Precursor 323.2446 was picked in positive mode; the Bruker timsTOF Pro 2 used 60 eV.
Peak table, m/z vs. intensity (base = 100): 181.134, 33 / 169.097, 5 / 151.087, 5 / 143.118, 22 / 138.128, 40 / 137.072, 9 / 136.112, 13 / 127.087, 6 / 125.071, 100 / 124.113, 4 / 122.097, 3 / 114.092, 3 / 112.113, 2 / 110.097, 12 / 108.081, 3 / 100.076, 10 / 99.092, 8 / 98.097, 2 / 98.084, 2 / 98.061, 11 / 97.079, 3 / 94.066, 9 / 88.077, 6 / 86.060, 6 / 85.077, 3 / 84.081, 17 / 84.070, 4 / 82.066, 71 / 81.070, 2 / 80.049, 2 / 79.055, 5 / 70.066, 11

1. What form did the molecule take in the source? [M+H]+
2. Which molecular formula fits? C17H30N4O2
3. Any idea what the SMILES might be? C=C(C)CN1CCC(NC(=O)N2CCN3CCOCC3C2)CC1
4. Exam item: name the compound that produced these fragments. N-[1-(2-methylprop-2-en-1-yl)piperidin-4-yl]-octahydropyrazino[2,1-c][1,4]oxazine-8-carboxamide
